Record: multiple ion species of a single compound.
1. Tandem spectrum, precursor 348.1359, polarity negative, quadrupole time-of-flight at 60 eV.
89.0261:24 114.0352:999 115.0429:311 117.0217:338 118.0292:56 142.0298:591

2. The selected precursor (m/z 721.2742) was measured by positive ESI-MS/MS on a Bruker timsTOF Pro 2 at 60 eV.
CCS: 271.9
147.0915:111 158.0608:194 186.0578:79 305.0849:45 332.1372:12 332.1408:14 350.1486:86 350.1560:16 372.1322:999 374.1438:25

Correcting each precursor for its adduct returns 349.1432 from 348.1359 as [M-H]-; 349.1425 from 721.2742 as [2M+Na]+.
Question: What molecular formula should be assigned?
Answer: C20H19N3O3
Question: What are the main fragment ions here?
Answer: from the [M-H]- precursor, 142.0298 C9H4NO-, 118.0292 C7H4NO-, 117.0217 C7H3NO-, 115.0429 C8H5N-, 114.0352 C8H4N-
Question: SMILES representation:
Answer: CCNC(=O)c1cccc(NC(=O)c2ccc3cc(OC)ccc3n2)c1
